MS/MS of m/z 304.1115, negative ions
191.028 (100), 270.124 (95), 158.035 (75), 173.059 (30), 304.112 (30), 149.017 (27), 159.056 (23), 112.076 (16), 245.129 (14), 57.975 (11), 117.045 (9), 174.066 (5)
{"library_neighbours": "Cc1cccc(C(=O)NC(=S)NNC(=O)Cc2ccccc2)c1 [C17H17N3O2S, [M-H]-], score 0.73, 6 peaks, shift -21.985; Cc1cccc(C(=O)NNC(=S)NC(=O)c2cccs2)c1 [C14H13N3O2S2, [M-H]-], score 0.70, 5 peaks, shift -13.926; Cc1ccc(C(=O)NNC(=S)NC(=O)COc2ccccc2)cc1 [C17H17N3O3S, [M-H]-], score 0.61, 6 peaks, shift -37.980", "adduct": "[M-H]-", "neutral_mass": "305.1198", "formula": "C15H19N3O2S", "fragments": "191.028 C9H7N2OS-; 149.017 C7H5N2S-; 117.045 C7H5N2-; 112.076 C6H10NO-; 57.975 CNS-", "smiles": "CC(=O)Nc1ccc(NC(=S)NC(=O)C2CCCC2)cc1", "instrument": "Orbitrap ID-X", "collision_energy": "merged NCE 15/20/60"}
